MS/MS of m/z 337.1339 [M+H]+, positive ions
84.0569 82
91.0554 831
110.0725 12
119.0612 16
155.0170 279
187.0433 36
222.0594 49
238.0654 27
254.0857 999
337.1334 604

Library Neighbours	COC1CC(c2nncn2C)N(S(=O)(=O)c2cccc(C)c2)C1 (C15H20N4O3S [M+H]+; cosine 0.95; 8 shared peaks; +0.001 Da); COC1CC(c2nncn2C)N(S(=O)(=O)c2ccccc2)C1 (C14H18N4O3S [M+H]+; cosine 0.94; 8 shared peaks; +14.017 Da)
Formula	C15H20N4O3S
Groups	methoxy; sulfonamide; benzene ring; pyrrolidine
Smiles	COC1CC(c2nncn2C)N(S(=O)(=O)c2ccc(C)cc2)C1
Instrument	Bruker timsTOF Pro 2
Collision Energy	20/40/60 eV combined
Ccs	173.7
